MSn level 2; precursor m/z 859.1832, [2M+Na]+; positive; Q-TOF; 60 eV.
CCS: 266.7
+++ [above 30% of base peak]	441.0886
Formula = C18H18F4N2O3S
Precursor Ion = C36H36F8N4NaO6S2+
